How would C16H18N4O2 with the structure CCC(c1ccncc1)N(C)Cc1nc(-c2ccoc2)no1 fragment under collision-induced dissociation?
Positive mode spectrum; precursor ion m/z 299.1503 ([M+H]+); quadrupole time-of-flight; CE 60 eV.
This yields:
intense: 80.0501 93.0579 106.0654 108.0812 121.0765 135.0920. moderate: 84.0813 92.0502 94.0293 94.0653 118.0655 119.0623 120.0810 121.0404 133.0765. faint: 78.0344 79.0426 104.0500 117.0578 120.0685.
